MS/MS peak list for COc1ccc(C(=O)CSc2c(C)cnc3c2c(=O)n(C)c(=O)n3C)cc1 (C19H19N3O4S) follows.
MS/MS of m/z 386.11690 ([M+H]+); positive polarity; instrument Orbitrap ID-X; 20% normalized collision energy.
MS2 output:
tall (> 30 %)	222.08749	236.04906 [C10H10N3O2S+]	386.11697 [C19H20N3O4S+]
medium (5–30 %)	135.04401 [C8H7O2+]	165.03690 [C9H9OS+]	250.06456 [C11H12N3O2S+]	278.05966 [C12H12N3O3S+]
short (≤ 5 %)	237.05719
